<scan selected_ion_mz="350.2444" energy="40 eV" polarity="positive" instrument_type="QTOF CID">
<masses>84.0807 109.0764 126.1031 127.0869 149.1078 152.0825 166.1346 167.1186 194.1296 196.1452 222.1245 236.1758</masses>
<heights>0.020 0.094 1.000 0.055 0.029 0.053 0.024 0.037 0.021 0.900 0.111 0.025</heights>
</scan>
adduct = [M+H]+
formula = C19H31N3O3
groups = amide, piperidine
smiles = O=C(C(CC)OC1CCCC1)N1CCCC(c2noc(C(C)C)n2)C1
